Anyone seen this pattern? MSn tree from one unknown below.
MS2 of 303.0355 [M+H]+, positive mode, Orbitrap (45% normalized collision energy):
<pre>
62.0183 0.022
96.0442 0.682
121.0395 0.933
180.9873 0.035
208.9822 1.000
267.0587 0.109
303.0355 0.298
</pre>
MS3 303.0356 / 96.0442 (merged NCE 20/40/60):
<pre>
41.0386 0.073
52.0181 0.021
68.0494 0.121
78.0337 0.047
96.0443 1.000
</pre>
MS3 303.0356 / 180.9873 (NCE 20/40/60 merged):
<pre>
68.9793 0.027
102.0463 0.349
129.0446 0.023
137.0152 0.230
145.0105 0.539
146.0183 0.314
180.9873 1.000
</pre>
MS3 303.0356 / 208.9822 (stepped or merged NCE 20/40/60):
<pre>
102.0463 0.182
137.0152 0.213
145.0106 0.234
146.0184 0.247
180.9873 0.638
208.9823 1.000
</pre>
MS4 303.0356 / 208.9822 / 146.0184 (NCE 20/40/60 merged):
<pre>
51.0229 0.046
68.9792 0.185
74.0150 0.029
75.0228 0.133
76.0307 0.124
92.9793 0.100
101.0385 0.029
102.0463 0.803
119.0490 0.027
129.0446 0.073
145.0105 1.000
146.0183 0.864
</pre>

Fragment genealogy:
C15H12ClN2OS+, minus C6H6N2O gives C9H6ClS+
C15H12ClN2OS+, minus C5H6N2 gives C10H6ClOS+, minus CClO gives C9H6S+
What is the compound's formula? C15H11ClN2OS
SMILES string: Cc1ccc2c(Cl)c(C(=O)Nc3cccnc3)sc2c1
